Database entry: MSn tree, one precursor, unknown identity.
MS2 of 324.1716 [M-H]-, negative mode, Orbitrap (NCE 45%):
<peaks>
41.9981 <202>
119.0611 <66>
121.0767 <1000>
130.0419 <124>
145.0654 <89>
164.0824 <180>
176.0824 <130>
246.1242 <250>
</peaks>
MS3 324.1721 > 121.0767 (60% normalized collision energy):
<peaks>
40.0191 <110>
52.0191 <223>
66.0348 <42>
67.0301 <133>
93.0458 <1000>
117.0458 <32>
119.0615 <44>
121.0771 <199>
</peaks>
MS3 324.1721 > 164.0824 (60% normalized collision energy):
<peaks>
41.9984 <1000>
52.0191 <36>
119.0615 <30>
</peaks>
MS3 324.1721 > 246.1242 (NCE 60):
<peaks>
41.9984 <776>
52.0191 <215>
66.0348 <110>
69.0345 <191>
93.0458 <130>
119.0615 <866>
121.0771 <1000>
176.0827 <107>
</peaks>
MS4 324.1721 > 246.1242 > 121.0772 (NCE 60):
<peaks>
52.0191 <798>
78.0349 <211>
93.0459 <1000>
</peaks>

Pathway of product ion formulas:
C19H22N3O2- -(C12H13NO2)-> C7H9N2-
C19H22N3O2- -(C11H12O)-> C8H10N3O-
C19H22N3O2- -(C6H6)-> C13H16N3O2- -(C6H7NO2)-> C7H9N2-
- From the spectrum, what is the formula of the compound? C19H23N3O2
- SMILES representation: O=C(NCC1(C(O)c2ccccc2)CC1)c1n[nH]c2c1CCCC2
